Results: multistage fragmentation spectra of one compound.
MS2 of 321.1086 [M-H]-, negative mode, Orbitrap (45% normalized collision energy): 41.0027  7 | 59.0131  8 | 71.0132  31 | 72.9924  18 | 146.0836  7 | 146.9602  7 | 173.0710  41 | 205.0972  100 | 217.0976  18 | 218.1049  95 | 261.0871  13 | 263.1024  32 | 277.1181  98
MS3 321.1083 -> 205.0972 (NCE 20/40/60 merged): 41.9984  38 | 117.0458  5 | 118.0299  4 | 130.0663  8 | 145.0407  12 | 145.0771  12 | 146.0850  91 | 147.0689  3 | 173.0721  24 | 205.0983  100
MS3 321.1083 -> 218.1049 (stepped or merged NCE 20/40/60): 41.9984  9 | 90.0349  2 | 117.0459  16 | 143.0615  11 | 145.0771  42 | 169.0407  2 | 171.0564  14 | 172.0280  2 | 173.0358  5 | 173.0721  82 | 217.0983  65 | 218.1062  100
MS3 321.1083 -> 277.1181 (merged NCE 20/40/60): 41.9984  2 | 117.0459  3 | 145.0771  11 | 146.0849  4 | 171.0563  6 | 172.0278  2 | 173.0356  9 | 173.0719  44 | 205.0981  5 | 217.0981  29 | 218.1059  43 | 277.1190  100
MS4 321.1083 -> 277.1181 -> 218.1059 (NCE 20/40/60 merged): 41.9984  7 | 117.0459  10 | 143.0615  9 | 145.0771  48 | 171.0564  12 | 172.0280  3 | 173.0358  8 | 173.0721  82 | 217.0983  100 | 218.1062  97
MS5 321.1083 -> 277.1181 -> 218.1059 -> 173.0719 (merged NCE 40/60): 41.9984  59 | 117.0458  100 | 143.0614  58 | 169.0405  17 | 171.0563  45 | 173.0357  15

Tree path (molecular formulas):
C15H17N2O6- -(C4H4O4)-> C11H13N2O2-
C15H17N2O6- -(CO2)-> C14H17N2O4- -(C2H3O2)-> C12H14N2O2- -(C2H5O)-> C10H9N2O-
1. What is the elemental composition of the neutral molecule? C15H18N2O6
2. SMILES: COC(=O)N1CCCc2cc(NC(=O)COCC(=O)O)ccc21
